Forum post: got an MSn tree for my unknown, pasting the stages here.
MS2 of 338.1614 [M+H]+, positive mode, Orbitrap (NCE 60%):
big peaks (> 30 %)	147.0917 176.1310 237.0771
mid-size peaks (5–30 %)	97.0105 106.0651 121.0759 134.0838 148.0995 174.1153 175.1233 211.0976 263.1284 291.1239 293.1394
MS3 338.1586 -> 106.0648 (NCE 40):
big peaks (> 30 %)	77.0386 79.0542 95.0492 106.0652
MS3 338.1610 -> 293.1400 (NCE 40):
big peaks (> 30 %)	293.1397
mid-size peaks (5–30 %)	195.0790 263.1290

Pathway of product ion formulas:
C18H20N5O2+ -(CH3NO)-> C17H17N4O+
Formula: C18H19N5O2
Smiles: NC1(C(=O)Nc2ccc3nc(-c4ccccn4)[nH]c3c2)CCOCC1
